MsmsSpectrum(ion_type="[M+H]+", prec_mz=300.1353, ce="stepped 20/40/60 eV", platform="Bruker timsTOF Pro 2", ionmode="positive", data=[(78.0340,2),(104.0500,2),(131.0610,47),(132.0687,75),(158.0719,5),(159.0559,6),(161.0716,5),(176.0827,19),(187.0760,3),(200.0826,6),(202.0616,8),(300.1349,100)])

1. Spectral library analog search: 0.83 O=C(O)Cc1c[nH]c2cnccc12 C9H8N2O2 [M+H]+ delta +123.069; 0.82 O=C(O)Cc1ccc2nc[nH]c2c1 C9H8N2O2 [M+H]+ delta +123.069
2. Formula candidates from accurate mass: C16H17N3O3 (+3.5 ppm), C11H23FNO5P (-5.9 ppm), C11H17F4N3O2 (+7.8 ppm); 31 CHNOPSFCl formulas within 10 ppm
3. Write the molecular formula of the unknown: C16H17N3O3
4. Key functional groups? carboxylic acid, amide, pyridine, imidazole
5. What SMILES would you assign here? Cc1cn2cc(C(=O)NC3CC3C3CC3C(=O)O)ccc2n1
